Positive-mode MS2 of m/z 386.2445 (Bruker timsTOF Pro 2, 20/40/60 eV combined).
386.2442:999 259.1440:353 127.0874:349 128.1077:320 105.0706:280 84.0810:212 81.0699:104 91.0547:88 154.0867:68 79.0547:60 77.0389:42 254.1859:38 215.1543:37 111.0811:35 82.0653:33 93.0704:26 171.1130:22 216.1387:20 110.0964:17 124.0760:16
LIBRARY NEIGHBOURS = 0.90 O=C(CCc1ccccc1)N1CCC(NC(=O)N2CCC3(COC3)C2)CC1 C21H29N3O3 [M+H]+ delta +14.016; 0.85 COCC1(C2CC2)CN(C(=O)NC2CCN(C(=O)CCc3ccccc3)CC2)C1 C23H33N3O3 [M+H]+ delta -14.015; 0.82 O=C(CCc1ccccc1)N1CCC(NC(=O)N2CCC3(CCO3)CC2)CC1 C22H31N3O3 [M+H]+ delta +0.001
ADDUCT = [M+H]+
FORMULA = C22H31N3O3
PRECURSOR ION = C22H32N3O3+
DIAGNOSTIC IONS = 91.0547 = benzyl/tropylium, 84.0810 = tetrahydropyridinium (piperidine type), 77.0389 = phenyl
RDBE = 9
GROUPS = amide, urea, benzene ring, piperidine
SMILES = O=C(CCc1ccccc1)N1CCC(NC(=O)N2CC3(CCOCC3)C2)CC1
NAME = N-[1-(3-phenylpropanoyl)piperidin-4-yl]-7-oxa-2-azaspiro[3.5]nonane-2-carboxamide
